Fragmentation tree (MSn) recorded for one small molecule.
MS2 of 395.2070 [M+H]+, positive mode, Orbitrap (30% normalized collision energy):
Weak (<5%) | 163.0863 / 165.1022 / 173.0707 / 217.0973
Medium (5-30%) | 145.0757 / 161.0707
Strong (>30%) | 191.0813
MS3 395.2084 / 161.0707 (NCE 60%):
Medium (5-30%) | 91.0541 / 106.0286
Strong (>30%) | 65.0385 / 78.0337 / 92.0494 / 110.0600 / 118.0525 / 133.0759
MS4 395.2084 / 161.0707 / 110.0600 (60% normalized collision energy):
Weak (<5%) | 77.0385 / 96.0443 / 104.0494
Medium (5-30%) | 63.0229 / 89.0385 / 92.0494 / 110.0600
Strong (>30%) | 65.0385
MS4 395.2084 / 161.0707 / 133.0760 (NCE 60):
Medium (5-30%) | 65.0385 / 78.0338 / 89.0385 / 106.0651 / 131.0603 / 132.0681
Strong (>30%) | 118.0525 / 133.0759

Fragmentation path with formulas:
C22H27N4O3+, minus C13H18N2O2 gives C9H9N2O+, minus C3HN gives C6H8NO+
C22H27N4O3+, minus C13H18N2O2 gives C9H9N2O+, minus CO gives C8H9N2+
{"formula": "C22H26N4O3", "smiles": "Cc1ccc(N2CCCC(NC(=O)c3cccnc3N3CCOCC3)C2=O)cc1"}
